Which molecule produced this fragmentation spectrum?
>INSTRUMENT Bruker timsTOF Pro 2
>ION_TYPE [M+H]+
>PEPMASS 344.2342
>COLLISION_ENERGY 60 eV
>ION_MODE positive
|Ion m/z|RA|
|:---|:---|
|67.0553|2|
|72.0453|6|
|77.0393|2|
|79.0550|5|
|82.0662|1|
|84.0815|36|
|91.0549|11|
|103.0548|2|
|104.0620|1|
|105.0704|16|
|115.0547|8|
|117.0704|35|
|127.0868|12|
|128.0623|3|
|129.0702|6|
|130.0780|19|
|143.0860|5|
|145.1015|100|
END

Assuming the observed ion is [M+H]+, M is 344.2342 - 1.0073 = 343.2269 Da.
20 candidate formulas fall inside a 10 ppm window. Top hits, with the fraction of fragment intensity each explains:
C20H29N3O2 +2.8 ppm, 97%
C13H26FN9O +7.3 ppm, 89%
C15H27F2N7 -7.8 ppm, 85%
C25H29N -9.0 ppm, 92%
m/z 127.0868 is explained by C20H29N3O2 as C6H11N2O+; no subformula of C25H29N matches it.
Since C20H29N3O2 explains more fragment intensity than any rival, it was chosen (+2.8 ppm, RDBE 8).
Product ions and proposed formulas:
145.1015 C11H13+, loss of C9H17N3O2
130.0780 C10H10+, loss of C10H20N3O2
129.0702 C10H9+, loss of C10H21N3O2
127.0868 C6H11N2O+, loss of C14H19NO
117.0704 C9H9+, loss of C11H21N3O2
115.0547 C9H7+, loss of C11H23N3O2
105.0704 C8H9+, loss of C12H21N3O2
91.0549 C7H7+, loss of C13H23N3O2; benzyl/tropylium
84.0815 C5H10N+, loss of C15H20N2O2; tetrahydropyridinium (piperidine type)
Fragment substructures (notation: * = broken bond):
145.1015 *Cc1ccc2c(c1)CCCC2
130.0780 *c1ccc2c(c1)CCCC2
129.0702 *c1ccc2c(c1)CCCC2
84.0815 *C1CCCN(*)C1
The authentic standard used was 3,3-dimethyl-1-{1-[2-(5,6,7,8-tetrahydronaphthalen-2-yl)acetyl]piperidin-3-yl}urea, C20H29N3O2, SMILES CN(C)C(=O)NC1CCCN(C(=O)Cc2ccc3c(c2)CCCC3)C1.
